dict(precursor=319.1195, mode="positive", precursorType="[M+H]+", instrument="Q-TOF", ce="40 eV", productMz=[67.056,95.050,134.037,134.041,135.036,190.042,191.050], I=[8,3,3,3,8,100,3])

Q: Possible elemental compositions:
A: C15H15FN4O3 (-1.9 ppm), C17H19ClN2O2 (-4.0 ppm), C12H22ClF3N2S (-6.9 ppm), C13H12F2N8 (-9.7 ppm); 60 CHNOPSFCl formulas within 10 ppm
Q: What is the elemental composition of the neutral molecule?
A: C15H15FN4O3
Q: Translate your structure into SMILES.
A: c1nn(-c2ccc(F)cc2)nc1C(=O)NC1CCC(C(=O)O)C1
